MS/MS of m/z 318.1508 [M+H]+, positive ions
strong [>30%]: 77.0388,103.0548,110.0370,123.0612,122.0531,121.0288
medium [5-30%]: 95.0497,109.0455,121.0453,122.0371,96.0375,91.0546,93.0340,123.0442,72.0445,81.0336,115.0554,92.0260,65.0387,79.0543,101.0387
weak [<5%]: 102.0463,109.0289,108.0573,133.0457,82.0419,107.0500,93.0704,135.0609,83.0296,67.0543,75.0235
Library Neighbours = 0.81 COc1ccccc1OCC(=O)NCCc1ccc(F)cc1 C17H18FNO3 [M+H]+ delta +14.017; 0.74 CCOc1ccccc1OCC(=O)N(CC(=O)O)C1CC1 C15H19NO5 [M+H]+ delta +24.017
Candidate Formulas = C13H24ClN5S (-1.8 ppm), C18H20FNO3 (+2.5 ppm), C10H19N7O5 (-3.9 ppm), C18H23NO2S (-4.5 ppm); 37 CHNOPSFCl formulas within 10 ppm
Formula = C18H20FNO3
Fragments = 123.0612 C8H8F+; 122.0531 C8H7F+; 121.0453 C8H6F+; 121.0288 C7H5O2+; 109.0455 C7H6F+; 103.0548 C8H7+; 95.0497 C6H7O+; 77.0388 C6H5+
Diagnostic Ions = 109.0455 = fluorobenzyl; 91.0546 = benzyl/tropylium; 77.0388 = phenyl
Rdbe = 9
Smiles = CCOc1ccccc1OCC(=O)NCCc1ccc(F)cc1
Instrument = Bruker timsTOF Pro 2
Collision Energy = 60 eV
Ccs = 173.1
